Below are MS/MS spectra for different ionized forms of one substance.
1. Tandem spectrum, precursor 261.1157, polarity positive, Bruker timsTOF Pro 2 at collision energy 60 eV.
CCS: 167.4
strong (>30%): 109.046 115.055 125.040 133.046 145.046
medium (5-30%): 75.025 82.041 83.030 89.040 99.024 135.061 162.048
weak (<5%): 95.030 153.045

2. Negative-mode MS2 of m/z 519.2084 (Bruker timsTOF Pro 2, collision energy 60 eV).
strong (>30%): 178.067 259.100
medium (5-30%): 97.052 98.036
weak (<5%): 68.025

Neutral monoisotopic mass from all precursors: 260.1084 from 261.1157 as [M+H]+, 260.1078 from 519.2084 as [2M-H]-.
1. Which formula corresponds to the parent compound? C13H13FN4O
2. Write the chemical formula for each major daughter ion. from the [2M-H]- precursor, 259.100 C13H12FN4O-; 178.067 C10H9FNO-; 97.052 C3H5N4-; 68.025 C2H2N3-
3. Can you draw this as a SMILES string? O=C(NCc1ncn[nH]1)C1CC1c1ccc(F)cc1
4. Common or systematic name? (1R,2R)-2-(4-fluorophenyl)-N-[(4H-1,2,4-triazol-3-yl)methyl]cyclopropane-1-carboxamide
